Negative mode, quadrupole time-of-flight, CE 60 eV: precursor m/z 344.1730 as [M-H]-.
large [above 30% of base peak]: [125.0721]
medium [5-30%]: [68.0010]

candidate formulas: C9H25ClFN9O2 (-0.3 ppm), C16H31Cl2F2N (+0.3 ppm), C17H23N5O3 (+0.5 ppm), C13H27N7S2 (+9.7 ppm), C12H21F2N9O (-10.0 ppm); 37 CHNOPSFCl formulas within 10 ppm
formula: C17H23N5O3
fragments: 125.0721 C6H9N2O-, 68.0010 C2N2O-
groups: amide; tertiary amine; pyridine; piperazine
smiles: CC(C)(C)c1nc(CN2CCN(C(=O)c3cccnc3O)CC2)no1
name: 3-{4-[(5-tert-butyl-1,2,4-oxadiazol-3-yl)methyl]piperazine-1-carbonyl}pyridin-2-ol
